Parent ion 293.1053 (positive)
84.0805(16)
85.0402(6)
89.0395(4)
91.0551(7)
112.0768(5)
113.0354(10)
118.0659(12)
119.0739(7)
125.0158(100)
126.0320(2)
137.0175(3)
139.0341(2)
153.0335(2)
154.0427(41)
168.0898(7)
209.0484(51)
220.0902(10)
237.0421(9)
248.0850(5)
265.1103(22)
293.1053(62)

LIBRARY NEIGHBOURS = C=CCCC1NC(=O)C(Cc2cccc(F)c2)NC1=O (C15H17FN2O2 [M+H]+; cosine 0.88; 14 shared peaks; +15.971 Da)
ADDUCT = [M+H]+
CANDIDATE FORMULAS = C8H16F4N4OS (-0.2 ppm), C15H17ClN2O2 (+0.6 ppm), C7H15F3N4O5 (-4.9 ppm), C8H13F5N4O2 (+7.4 ppm), C8H16N6O4S (+9.1 ppm); 42 CHNOPSFCl formulas within 10 ppm
FORMULA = C15H17ClN2O2
FRAGMENTS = 265.1103 C14H18ClN2O+, 209.0484 C10H10ClN2O+, 154.0427 C8H9ClN+, 125.0158 C7H6Cl+, 84.0805 C5H10N+
NEUTRAL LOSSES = CO (carbon monoxide) to 265.1103
DIAGNOSTIC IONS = 125.0158 = chlorobenzyl; 91.0551 = benzyl/tropylium
GROUPS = lactam; benzene ring; piperazine; aryl chloride
SMILES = O=C1NC(CC2CC2)C(=O)NC1Cc1ccccc1Cl
INSTRUMENT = Bruker timsTOF Pro 2
COLLISION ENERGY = 20/40/60 eV combined
CCS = 162.8
